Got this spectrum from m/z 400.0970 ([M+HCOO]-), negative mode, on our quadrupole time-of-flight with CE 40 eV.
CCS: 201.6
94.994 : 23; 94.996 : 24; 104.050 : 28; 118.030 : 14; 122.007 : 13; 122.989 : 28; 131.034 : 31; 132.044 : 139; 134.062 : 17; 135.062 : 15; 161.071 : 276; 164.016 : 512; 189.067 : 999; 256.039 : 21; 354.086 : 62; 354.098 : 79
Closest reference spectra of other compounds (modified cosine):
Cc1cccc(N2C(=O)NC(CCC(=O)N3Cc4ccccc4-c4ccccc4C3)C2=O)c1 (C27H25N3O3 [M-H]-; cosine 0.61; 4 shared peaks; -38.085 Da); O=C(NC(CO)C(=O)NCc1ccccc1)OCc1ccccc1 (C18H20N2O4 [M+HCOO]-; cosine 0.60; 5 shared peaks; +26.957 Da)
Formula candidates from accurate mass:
C18H17N3O3S (-0.7 ppm), C9H19FN7O3PS (-1.1 ppm), C21H13F4N (+1.1 ppm), C18H14F5NO (-2.1 ppm), C11H23ClN5O2PS (-3.0 ppm); 96 CHNOPSFCl formulas within 10 ppm
What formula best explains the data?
C18H17N3O3S
Loss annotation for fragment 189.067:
C9H9NO3S
Structural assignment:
CNC(=O)c1cccc(CNC(=O)c2coc(-c3csc(C)n3)c2)c1
